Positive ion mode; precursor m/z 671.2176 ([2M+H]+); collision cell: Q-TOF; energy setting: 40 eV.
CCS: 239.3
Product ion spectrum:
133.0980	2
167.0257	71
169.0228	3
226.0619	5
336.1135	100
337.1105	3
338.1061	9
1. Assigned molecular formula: C16H18ClN3O3
2. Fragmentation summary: 167.0257 C9H8ClO+
3. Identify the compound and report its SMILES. Cc1cc(Cl)c(C(=O)NC2COCC2Oc2cn[nH]c2)cc1C
